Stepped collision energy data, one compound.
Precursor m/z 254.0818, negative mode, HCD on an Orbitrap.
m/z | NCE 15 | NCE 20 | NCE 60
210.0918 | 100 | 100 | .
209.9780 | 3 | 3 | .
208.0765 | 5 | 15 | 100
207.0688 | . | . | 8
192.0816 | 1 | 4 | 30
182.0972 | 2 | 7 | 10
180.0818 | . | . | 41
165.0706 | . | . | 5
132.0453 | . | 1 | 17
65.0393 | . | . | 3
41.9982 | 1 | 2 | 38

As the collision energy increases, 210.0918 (C14H12NO-) gives way to 208.0765 (C14H10NO-) as the dominant ion.
adduct: [M-H]-
fragments: 210.0918 C14H12NO-; 208.0765 C14H10NO-; 192.0816 C14H10N-; 180.0818 C13H10N-; 132.0453 C8H6NO-
formula: C15H13NO3
class: Benzene and substituted derivatives / Benzophenones
smiles: OC(=O)Cc1cccc(C(=O)c2ccccc2)c1N
name: Amfenac
